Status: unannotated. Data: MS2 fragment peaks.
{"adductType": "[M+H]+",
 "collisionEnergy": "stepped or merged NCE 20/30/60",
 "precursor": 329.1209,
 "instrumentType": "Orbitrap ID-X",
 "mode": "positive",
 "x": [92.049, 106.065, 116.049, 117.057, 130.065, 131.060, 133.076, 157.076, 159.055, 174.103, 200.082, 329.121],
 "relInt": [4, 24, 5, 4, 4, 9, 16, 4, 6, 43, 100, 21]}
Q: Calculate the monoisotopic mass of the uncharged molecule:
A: 328.1136
Q: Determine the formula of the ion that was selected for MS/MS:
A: C17H15F2N4O+
Q: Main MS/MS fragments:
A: 200.082 C11H10N3O+; 174.103 C10H12N3+; 157.076 C10H9N2+; 92.049 C6H6N+
Q: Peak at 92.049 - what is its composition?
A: C6H6N+
Q: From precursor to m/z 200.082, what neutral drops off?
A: C6H5F2N
Q: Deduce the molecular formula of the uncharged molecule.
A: C17H14F2N4O
Q: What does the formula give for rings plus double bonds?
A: 12
Q: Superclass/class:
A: Organoheterocyclic compounds > Azoles > Pyrazoles
Q: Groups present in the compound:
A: urea; benzene ring; pyrazole; aryl fluoride
Q: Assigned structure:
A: Cc1cc(NC(=O)Nc2ccc(F)c(F)c2)n(-c2ccccc2)n1
